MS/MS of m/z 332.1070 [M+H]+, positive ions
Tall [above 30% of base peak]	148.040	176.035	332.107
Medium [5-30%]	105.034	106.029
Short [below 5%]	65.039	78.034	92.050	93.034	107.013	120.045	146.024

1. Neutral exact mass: 331.0991
2. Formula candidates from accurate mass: C16H17N3O3S (+2.0 ppm), C11H24Cl2N3O2P (+4.2 ppm), C13H15F2N3O5 (+5.3 ppm), C10H20Cl2FN5O2 (+5.8 ppm); 67 CHNOPSFCl formulas within 10 ppm
3. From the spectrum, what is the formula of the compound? C16H17N3O3S
4. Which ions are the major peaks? 176.035 C9H6NO3+, 148.040 C8H6NO2+, 106.029 C6H4NO+
5. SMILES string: CC(C)(C)c1csc(NC(=O)c2cccc3c2OCC(=O)N3)n1
6. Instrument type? Bruker timsTOF Pro 2
7. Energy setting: stepped 20/40/60 eV
8. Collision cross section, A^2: 179.5
